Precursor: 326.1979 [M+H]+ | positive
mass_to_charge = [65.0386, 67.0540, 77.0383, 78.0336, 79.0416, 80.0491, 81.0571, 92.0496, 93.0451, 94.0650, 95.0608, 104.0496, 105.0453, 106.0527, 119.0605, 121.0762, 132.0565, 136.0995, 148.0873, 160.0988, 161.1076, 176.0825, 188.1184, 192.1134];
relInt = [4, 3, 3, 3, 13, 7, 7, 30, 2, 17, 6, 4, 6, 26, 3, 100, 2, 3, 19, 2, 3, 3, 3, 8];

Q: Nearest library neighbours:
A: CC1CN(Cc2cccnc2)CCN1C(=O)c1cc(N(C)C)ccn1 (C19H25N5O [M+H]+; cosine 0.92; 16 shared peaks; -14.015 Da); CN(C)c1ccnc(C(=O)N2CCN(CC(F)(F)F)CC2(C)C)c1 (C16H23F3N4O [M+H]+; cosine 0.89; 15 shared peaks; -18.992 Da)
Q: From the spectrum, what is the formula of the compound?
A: C18H23N5O
Q: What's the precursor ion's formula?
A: C18H24N5O+
Q: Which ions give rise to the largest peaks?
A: 148.0873 C8H10N3+, 121.0762 C7H9N2+, 106.0527 C6H6N2+, 94.0650 C6H8N+, 92.0496 C6H6N+
Q: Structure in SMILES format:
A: C1CN(C(=O)c2cc(N(C)C)ccn2)CCN1Cc1cccnc1
Q: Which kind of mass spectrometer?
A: Bruker timsTOF Pro 2
Q: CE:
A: 60 eV
Q: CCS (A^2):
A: 183.6
